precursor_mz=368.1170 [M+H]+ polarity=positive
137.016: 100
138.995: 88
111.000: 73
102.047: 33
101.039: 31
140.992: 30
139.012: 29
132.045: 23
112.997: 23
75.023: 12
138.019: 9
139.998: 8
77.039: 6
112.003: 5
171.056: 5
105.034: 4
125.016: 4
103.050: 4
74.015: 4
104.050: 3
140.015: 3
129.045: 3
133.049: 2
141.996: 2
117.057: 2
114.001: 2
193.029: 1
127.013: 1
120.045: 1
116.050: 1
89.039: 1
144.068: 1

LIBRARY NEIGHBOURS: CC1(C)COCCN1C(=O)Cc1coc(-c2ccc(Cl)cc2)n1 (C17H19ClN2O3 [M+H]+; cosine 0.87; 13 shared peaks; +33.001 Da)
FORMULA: C20H18ClN3O2
SMILES: C=CCNC(=O)c1ccccc1NCc1ncc(-c2ccccc2Cl)o1
NAME: 2-({[5-(2-chlorophenyl)-1,3-oxazol-2-yl]methyl}amino)-N-(prop-2-en-1-yl)benzamide
INSTRUMENT: Bruker timsTOF Pro 2
COLLISION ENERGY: 60 eV
CCS: 190.4
